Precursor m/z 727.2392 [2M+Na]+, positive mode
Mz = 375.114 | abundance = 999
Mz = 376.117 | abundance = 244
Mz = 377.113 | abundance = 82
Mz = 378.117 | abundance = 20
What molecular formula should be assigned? C20H20N2O2S. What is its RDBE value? 12. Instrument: Bruker timsTOF Pro 2. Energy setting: stepped 20/40/60 eV. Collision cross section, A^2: 271.1.
